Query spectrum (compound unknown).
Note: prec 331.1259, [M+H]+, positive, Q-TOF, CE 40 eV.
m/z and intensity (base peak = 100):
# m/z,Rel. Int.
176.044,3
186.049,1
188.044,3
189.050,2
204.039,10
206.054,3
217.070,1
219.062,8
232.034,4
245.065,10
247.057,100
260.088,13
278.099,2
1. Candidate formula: C18H16F2N2O2
2. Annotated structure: COc1ccc(-c2ccc(C(=O)N(C)CCC#N)c(F)c2)c(F)c1
